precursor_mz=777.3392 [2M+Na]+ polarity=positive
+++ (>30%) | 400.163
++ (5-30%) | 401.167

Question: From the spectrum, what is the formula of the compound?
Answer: C22H23N3O3
Question: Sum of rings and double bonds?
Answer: 13
Question: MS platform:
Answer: Bruker timsTOF Pro 2
Question: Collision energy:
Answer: 20 eV
Question: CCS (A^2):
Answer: 271.1
